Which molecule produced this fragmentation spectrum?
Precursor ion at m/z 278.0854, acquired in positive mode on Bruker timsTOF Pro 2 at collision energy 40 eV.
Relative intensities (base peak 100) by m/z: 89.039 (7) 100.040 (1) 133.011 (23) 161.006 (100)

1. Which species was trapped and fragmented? [M+H]+
2. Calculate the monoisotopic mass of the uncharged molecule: 277.0773
3. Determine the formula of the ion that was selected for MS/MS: C14H16NO3S+
4. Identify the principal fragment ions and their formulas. 161.006 C9H5OS+; 133.011 C8H5S+
5. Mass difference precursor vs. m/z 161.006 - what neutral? C5H11NO2
6. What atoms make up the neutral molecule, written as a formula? C14H15NO3S
7. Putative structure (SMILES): COC1CN(C(=O)c2csc3ccccc23)CC1O
8. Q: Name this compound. rac-(3R,4R)-1-(1-benzothiophene-3-carbonyl)-4-methoxypyrrolidin-3-ol
